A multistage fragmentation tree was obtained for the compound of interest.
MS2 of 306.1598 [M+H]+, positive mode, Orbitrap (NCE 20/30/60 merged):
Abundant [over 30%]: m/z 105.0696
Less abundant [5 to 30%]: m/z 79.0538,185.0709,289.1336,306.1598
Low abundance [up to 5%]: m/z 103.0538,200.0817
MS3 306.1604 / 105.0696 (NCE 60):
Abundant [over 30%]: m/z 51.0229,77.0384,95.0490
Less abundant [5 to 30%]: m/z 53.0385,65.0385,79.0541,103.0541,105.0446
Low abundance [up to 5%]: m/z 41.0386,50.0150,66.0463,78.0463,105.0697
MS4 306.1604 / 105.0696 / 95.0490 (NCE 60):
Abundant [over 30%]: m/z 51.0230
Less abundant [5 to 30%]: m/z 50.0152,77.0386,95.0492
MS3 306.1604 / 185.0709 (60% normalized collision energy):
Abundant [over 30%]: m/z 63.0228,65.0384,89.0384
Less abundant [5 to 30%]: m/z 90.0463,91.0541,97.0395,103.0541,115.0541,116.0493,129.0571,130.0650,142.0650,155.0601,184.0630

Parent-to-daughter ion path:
C19H20N3O+, minus C11H11N3O gives C8H9+
C19H20N3O+, minus C8H11N gives C11H9N2O+
{"formula": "C19H19N3O", "name": "N-(4-methylbenzyl)-N-[3-(2-pyrimidinyloxy)benzyl]amine", "smiles": "Cc1ccc(CNCc2cccc(Oc3ncccn3)c2)cc1"}
